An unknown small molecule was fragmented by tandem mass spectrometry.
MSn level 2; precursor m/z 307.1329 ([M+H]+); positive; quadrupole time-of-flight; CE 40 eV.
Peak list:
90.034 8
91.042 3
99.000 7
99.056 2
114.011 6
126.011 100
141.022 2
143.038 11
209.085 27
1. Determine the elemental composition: C15H19ClN4O
2. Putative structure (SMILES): Cn1cc(OC2CCCC2NCc2ccncc2Cl)cn1
